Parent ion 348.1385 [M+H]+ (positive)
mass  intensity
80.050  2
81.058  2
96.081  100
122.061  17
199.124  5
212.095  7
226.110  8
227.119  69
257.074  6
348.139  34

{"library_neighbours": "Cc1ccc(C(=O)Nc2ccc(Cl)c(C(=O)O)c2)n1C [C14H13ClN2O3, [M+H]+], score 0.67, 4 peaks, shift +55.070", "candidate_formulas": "C17H21N3O3S (+2.5 ppm), C13H20F2N5O2P (-3.0 ppm), C10H15F6N7 (+5.5 ppm); 73 CHNOPSFCl formulas within 10 ppm", "formula": "C17H21N3O3S", "smiles": "Cc1ccc(NC(=O)c2ccc(C)n2C)cc1S(=O)(=O)NC1CC1", "instrument": "Bruker timsTOF Pro 2", "collision_energy": "20 eV", "ccs": "186.7"}
